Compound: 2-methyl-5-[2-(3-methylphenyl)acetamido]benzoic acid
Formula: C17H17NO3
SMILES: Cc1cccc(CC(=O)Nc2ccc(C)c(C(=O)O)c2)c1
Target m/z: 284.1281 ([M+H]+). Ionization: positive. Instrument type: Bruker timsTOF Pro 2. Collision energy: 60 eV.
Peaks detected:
- INTENSE, 30-100%: 77.0398,93.0584,105.0710
- MODERATE, 5-30%: 79.0554,91.0552,103.0552,180.0820,194.0973
- FAINT, 0-5%: 108.0817,178.0793
Ion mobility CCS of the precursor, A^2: 172.8
